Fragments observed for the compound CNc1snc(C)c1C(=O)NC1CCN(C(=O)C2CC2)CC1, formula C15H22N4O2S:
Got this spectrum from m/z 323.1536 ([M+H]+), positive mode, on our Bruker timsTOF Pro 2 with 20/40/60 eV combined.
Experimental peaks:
x=155.028 y=1.00
x=323.154 y=0.10
x=86.006 y=0.09
x=114.001 y=0.07
x=129.049 y=0.06
x=82.029 y=0.06
x=157.024 y=0.06
Ion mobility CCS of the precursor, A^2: 172.3
